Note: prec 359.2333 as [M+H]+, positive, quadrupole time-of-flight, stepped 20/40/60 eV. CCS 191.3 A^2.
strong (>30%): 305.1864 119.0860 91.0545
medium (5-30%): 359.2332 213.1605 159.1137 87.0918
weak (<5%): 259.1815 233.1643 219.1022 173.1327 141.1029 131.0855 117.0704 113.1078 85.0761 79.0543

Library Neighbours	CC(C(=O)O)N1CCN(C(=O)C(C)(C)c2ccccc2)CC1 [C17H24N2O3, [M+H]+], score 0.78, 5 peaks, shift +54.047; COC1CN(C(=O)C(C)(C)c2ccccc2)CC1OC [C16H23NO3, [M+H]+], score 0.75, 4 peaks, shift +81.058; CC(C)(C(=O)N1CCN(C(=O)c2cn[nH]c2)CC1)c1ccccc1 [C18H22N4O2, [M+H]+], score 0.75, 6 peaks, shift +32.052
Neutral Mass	358.2256
Candidate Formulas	C21H30N2O3 (+1.1 ppm), C19H35O4P (-3.6 ppm), C19H27FN6 (-5.9 ppm), C17H26N8O (+8.6 ppm); 29 CHNOPSFCl formulas within 10 ppm
Formula	C21H30N2O3
Groups	amide; benzene ring; piperazine
Smiles	CC(OCC1CC1)C(=O)N1CCN(C(=O)C(C)(C)c2ccccc2)CC1
Name	2-(cyclopropylmethoxy)-1-[4-(2-methyl-2-phenylpropanoyl)piperazin-1-yl]propan-1-one
